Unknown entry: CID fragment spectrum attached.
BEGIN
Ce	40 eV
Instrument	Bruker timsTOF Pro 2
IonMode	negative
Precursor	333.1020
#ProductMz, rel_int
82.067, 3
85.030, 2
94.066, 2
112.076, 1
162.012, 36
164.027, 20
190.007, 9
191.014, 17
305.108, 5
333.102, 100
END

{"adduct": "[M-H]-", "formula": "C17H19ClN2O3", "smiles": "O=C(Cc1c[nH]c2ccc(Cl)cc12)N1CCOC2(CCOC2)C1"}
